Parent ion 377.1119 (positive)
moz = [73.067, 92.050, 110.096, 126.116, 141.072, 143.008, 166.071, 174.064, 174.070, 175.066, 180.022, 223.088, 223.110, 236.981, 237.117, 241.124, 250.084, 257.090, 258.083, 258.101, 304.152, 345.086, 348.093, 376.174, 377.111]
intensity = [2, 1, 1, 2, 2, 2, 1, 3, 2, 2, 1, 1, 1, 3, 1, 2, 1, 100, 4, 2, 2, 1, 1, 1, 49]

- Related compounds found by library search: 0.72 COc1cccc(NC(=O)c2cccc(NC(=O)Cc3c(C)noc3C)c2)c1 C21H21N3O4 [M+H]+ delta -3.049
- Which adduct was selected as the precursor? [M+Na]+
- Composition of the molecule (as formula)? C19H18N2O5
- Best-matching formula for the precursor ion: C19H18N2NaO5+
- Canonical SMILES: c1cccc(C(=O)N2CCCC2C(=O)Nc2ccc3c(c2)OCO3)c1O
- Identified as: N-(1,3-dioxaindan-5-yl)-1-(2-hydroxybenzoyl)pyrrolidine-2-carboxamide
- Instrument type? Bruker timsTOF Pro 2
- Which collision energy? 20/40/60 eV combined
- Collision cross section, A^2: 189.4
